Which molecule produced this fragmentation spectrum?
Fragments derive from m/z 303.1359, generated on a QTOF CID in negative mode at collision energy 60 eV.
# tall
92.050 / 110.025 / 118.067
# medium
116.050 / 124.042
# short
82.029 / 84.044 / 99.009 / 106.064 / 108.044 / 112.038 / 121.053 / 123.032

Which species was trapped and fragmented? [M-H]-. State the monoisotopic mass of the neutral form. 304.1423. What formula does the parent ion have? C16H19N2O4-. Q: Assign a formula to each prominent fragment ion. 118.067 C8H8N-, 110.025 C5H4NO2-, 92.050 C6H6N-. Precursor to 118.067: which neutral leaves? C8H11NO4. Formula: C16H20N2O4. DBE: 8. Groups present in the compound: carboxylic acid, amide, lactam, benzene ring. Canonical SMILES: CN(C(=O)CCC(=O)O)C1CCCN(c2ccccc2)C1=O. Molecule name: 3-[methyl(2-oxo-1-phenylpiperidin-3-yl)carbamoyl]propanoic acid.
